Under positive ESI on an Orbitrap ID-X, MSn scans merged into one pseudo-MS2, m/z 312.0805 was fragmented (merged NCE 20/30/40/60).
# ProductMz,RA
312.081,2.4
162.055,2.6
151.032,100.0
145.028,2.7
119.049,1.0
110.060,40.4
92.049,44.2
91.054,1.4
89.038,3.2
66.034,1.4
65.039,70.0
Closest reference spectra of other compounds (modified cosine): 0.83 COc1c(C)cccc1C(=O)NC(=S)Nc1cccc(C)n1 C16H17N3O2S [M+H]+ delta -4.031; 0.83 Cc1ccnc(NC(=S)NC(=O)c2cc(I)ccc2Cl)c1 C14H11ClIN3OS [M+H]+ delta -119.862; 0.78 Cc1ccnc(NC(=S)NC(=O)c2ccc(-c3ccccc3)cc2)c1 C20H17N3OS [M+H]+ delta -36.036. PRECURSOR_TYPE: [M+H]+. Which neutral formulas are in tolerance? C16H10F5N (-0.4 ppm), C16H13N3O2S (+1.2 ppm), C7H17Cl2F2N5O2 (+1.6 ppm), C8H14F5N3O2S (+1.7 ppm); 31 CHNOPSFCl formulas within 5 ppm. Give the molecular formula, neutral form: C16H13N3O2S. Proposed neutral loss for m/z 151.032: C9H7NO2. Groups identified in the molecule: amide, benzene ring, pyridine, furan. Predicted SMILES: c1(C(=O)NC(=S)Nc2cccc(C)n2)cc2ccccc2o1.
